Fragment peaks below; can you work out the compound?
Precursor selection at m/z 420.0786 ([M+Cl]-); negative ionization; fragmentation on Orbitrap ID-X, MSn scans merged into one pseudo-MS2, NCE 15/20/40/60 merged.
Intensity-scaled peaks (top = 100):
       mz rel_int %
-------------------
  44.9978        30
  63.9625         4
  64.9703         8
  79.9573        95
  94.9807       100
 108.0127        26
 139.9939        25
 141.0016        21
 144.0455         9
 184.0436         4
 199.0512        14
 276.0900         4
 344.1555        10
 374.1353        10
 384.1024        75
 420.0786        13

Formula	C19H19N3O4S
Smiles	CN(C)S(=O)(=O)c1ccc(C(=O)NCc2ccnc(-c3ccco3)c2)cc1
